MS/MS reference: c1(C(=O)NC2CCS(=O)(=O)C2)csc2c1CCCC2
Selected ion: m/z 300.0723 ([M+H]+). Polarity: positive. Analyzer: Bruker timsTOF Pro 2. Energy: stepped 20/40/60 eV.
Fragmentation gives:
s (30-100%) | 165.037 [C9H9OS+]
m (5-30%) | 97.011 [C5H5S+]; 103.055; 137.042 [C8H9S+]
w (0-5%) | 77.039; 91.055; 104.062; 135.027 [C8H7S+]
CCS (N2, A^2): 168.9
